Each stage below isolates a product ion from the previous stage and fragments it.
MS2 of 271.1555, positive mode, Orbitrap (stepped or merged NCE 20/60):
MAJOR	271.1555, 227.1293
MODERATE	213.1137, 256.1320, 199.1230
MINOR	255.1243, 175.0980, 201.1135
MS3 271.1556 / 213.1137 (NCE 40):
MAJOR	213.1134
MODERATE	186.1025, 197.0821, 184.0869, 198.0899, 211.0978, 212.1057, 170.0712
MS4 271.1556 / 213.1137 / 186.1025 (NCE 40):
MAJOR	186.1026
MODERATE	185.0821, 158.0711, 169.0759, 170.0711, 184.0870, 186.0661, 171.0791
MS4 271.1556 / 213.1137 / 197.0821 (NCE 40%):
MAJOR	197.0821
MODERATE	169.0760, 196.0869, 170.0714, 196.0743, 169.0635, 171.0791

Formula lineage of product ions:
C15H19N4O+, minus C3H6O gives C12H13N4+, minus CHN gives C11H12N3+
C15H19N4O+, minus C3H6O gives C12H13N4+, minus CH4 gives C11H9N4+
Note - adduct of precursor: [M+H-H2O]+. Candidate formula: C15H20N4O2. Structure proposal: CNCCN(C)C(=O)c1cn[nH]c1-c1ccc(OC)cc1.
